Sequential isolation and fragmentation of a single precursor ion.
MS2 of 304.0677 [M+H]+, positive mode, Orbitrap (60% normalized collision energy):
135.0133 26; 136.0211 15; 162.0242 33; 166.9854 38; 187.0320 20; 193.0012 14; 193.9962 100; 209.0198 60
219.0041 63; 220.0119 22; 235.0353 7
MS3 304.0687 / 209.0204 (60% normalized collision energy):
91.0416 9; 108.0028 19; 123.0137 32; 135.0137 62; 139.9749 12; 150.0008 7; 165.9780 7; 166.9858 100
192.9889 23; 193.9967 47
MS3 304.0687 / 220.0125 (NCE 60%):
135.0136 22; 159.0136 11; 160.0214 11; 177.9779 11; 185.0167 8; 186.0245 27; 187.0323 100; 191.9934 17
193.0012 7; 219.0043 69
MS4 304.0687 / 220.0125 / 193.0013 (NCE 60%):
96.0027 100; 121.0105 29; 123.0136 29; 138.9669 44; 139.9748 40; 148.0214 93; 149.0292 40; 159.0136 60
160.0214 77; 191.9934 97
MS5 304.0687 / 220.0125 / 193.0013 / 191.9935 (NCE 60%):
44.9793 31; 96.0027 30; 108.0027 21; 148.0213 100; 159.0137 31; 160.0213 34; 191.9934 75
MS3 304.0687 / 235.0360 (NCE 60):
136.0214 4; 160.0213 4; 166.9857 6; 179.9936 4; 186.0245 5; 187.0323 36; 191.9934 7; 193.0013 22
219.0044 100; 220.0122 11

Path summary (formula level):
C13H14N5S2+, minus C4H5N3 gives C9H9N2S2+
C13H14N5S2+, minus C3H6N3 gives C10H8N2S2+, minus CHN gives C9H7NS2+, minus H gives C9H6NS2+
C13H14N5S2+, minus C2H3N3 gives C11H11N2S2+
{"formula": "C13H13N5S2", "smiles": "CSc1cccc2sc(N3CC(n4nccn4)C3)nc12"}
